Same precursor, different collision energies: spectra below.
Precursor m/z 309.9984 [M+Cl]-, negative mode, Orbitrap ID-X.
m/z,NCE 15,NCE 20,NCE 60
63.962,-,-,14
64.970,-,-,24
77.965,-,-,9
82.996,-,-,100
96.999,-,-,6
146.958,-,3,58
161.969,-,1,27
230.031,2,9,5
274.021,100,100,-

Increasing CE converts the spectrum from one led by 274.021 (C10H12NO4S2-) to one led by 82.996 (C4H3S-).
Formula	C10H13NO4S2
Smiles	O=C(O)C1CCN(S(=O)(=O)c2cccs2)CC1
